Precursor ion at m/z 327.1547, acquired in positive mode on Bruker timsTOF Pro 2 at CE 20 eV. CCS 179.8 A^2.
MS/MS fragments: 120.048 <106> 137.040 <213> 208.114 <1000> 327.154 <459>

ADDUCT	[M+H]+
FORMULA	C16H23FN2O2S
GROUPS	amide; tertiary amine; benzene ring; aryl fluoride
SMILES	Cc1ccc(C(=O)NCC(C)(C)N2CCS(=O)CC2)cc1F
NAME	3-fluoro-4-methyl-N-[2-methyl-2-(1-oxo-1lambda4-thiomorpholin-4-yl)propyl]benzamide
